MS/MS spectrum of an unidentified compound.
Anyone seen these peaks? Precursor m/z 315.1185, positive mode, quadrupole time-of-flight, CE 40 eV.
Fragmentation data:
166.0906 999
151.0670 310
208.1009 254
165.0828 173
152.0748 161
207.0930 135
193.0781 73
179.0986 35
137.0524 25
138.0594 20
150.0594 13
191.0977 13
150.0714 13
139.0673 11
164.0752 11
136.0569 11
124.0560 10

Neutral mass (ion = [M+H]+): 315.1185 - 1.0073 = 314.1112 Da.
Mass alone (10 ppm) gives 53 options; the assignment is C14H19FN2O3S, error +3.8 ppm, RDBE 6.
How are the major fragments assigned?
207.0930 C11H12FN2O+, loss of C3H8O2S
193.0781 C10H10FN2O+, loss of C4H10O2S
179.0986 C10H12FN2+, loss of C4H8O3S
166.0906 C6H16NO2S+, loss of C8H4FNO
165.0828 C9H10FN2+, loss of C5H10O3S
152.0748 C5H14NO2S+, loss of C9H6FNO
151.0670 C8H8FN2+, loss of C6H12O3S
Pretty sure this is O=S(=O)(CCC)CC(=O)N1CCN(C)c2cc(F)ccc21 - formula checks out as C14H19FN2O3S.
